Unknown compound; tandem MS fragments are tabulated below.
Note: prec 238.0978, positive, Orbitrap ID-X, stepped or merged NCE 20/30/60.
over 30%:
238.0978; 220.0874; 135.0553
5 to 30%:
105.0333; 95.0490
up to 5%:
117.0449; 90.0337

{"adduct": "[M+H]+", "formula": "C14H11N3O", "name": "OAC1", "smiles": "O=C(Nc1cc2cc[nH]c2cn1)c1ccccc1"}
